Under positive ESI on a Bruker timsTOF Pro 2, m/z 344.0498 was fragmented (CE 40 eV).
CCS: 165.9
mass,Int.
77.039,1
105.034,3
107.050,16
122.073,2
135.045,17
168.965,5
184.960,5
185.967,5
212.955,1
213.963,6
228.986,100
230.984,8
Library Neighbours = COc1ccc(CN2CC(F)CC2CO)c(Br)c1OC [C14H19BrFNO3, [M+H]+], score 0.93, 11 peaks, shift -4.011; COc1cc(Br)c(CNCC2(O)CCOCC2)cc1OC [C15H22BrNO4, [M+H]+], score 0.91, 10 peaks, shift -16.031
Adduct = [M+H]+
Neutral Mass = 343.0419
Formula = C14H18BrNO4
Fragments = 228.986 C9H10BrO2+, 213.963 C8H7BrO2+, 185.967 C7H7BrO+, 184.960 C7H6BrO+, 168.965 C7H6Br+, 135.045 C8H7O2+, 107.050 C7H7O+, 105.034 C7H5O+
Diagnostic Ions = 107.050 = hydroxybenzyl
Rdbe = 6
Smiles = c1(OC)c(OC)ccc(CN2CCCC2C(=O)O)c1Br
Name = 1-[(2-bromo-3,4-dimethoxyphenyl)methyl]pyrrolidine-2-carboxylic acid
